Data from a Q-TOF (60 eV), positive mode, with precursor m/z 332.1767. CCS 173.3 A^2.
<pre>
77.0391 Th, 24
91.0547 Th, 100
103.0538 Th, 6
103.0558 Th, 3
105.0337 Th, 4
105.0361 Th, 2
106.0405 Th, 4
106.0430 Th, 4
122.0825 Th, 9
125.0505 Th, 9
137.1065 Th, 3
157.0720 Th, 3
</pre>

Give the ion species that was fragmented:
[M+H]+
Possible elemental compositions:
C18H22FN3O2 (-0.5 ppm), C17H27ClFNO2 (-6.1 ppm), C10H23F2N5O5 (+8.1 ppm); 34 CHNOPSFCl formulas within 10 ppm
Neutral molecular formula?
C18H22FN3O2
Functional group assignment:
methoxy, secondary amine, benzene ring, pyridine, pyrrolidine, aryl fluoride
What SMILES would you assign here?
n1cccc(F)c1N1CCC(NCc2c(OC)cccc2OC)C1
